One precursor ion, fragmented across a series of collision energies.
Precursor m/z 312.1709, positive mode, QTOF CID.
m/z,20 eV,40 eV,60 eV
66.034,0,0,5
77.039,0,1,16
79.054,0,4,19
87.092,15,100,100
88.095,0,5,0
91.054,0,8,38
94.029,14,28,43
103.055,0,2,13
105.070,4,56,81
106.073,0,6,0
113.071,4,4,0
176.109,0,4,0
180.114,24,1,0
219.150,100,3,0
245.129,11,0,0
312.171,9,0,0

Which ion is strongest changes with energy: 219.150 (C13H19N2O+) at the low end, 87.092 (C4H11N2+) at the high end.
{"adduct": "[M+H]+", "fragments": "245.129 C14H17N2O2+; 219.150 C13H19N2O+; 180.114 C9H14N3O+; 105.070 C8H9+; 103.055 C8H7+; 94.029 C5H4NO+; 91.054 C7H7+; 87.092 C4H11N2+", "formula": "C18H21N3O2", "smiles": "O=C(CCc1ccccc1)N1CCN(C(=O)c2ccc[nH]2)CC1"}
